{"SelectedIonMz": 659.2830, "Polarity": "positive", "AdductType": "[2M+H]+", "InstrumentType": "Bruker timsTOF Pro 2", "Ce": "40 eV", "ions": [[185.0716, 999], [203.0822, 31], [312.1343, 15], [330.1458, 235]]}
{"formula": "C17H19N3O4", "fragments": "330.1458 C17H20N3O4+; 185.0716 C11H9N2O+", "rdbe": "10", "smiles": "Cc1cnn(-c2ccc(C(=O)N3CCOCC3CC(=O)O)cc2)c1"}
